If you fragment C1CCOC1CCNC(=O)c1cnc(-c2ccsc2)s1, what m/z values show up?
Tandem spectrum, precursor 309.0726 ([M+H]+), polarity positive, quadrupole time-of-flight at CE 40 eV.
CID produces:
- Small: 136.0221,211.0000 [C8H7N2OS2+],222.9988 [C9H7N2OS2+]
- Medium: 81.0702 [C6H9+],169.9902
- Large: 165.9787 [C7H4NS2+],167.9944 [C7H6NS2+],193.9736 [C8H4NOS2+]
Ion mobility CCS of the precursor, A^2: 174.7
